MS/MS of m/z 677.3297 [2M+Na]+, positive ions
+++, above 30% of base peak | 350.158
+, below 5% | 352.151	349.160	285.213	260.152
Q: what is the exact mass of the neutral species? 327.1695. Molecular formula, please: C17H21N5O2. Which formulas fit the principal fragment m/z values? 350.158 C17H21N5NaO2+. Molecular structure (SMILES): COC1CC(c2nc(C3CC3)n[nH]2)N(C(=O)Cc2cccnc2)C1. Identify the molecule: 1-[(2S,4R)-2-(3-cyclopropyl-1H-1,2,4-triazol-5-yl)-4-methoxypyrrolidin-1-yl]-2-(pyridin-3-yl)ethan-1-one. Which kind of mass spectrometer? Bruker timsTOF Pro 2. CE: 20 eV. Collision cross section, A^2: 257.9.
